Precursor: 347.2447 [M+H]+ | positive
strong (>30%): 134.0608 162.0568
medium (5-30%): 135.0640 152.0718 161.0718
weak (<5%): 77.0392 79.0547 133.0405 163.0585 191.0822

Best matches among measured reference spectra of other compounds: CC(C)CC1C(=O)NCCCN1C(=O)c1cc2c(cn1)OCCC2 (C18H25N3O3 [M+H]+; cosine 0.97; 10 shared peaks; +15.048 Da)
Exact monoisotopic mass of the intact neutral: 346.2369
Formulas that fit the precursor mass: C19H30N4O2 (+1.6 ppm), C12H27FN10O (+6.0 ppm), C16H31F5N2 (-9.6 ppm); 17 CHNOPSFCl formulas within 10 ppm
Which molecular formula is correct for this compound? C19H30N4O2
Formula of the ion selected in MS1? C19H31N4O2+
Can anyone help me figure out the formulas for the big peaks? 162.0568 C9H8NO2+, 161.0718 C9H9N2O+, 134.0608 C8H8NO+, 133.0405 C7H5N2O+, 79.0547 C6H7+
Report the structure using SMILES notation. CCN1CCN(CC(C)CNC(=O)c2cc3c(cn2)OCCC3)CC1
Identify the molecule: N-{2-[(4-ethylpiperazin-1-yl)methyl]propyl}-2H,3H,4H-pyrano[2,3-c]pyridine-6-carboxamide
Which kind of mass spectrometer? Bruker timsTOF Pro 2
CE: 60 eV
Collision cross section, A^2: 189.4
